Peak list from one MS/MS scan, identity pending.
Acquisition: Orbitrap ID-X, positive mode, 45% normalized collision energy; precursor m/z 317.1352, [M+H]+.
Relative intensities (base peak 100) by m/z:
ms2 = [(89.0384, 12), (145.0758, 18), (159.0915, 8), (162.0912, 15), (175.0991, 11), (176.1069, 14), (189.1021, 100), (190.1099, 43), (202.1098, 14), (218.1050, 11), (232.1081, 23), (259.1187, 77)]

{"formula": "C14H16N6O3", "smiles": "o1nc(N)c(C(=O)NN=Cc2ccc(N3CCOCC3)cc2)n1"}
